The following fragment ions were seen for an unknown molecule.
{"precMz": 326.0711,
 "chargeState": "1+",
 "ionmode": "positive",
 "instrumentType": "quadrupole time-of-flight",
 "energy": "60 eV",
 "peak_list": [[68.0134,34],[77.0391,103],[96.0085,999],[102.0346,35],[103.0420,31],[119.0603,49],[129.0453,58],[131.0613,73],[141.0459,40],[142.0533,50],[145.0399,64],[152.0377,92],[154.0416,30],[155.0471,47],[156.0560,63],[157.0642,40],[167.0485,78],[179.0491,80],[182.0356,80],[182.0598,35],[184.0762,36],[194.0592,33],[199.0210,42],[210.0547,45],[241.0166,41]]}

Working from [M+H]+: M = 326.0711 - 1.0073 = 325.0638 Da.
Of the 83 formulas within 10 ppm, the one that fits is C15H11N5O2S (+1.5 ppm, RDBE 13).
MS2 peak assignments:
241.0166 C11H5N4OS+, loss of C4H7NO
152.0377 C10H4N2+, loss of C5H8N3O2S
96.0085 C4H2NO2+, loss of C11H10N4S
77.0391 C6H5+, loss of C9H7N5O2S; phenyl
68.0134 C3H2NO+, loss of C12H10N4OS
Spectrum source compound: CSc1nn(-c2ccccc2)c(NC(=O)c2cocn2)c1C#N, C15H11N5O2S.
